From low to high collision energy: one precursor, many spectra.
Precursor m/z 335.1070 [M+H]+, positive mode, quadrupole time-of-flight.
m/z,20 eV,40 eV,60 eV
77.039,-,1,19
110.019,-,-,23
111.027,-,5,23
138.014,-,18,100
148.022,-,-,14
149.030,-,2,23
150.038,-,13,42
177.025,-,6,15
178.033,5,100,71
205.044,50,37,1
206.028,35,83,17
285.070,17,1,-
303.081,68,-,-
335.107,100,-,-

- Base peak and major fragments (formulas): 303.081 C15H15N2O3S+; 285.070 C15H13N2O2S+; 206.028 C10H8NO2S+; 205.044 C10H9N2OS+; 178.033 C9H8NOS+; 177.025 C9H7NOS+; 150.038 C8H8NS+; 149.030 C8H7NS+
- Formula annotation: C16H18N2O4S
- Suggested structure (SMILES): COC(=O)C1(CNC(=O)Cc2nc(-c3ccco3)c(C)s2)CC1
